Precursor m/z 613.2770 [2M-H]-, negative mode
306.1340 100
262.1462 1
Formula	C16H21NO5
Smiles	COCc1ccc(C(=O)N2C(C(=O)O)CC3CCCCC32)o1
Instrument	Bruker timsTOF Pro 2
Collision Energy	20 eV
Ccs	247.6
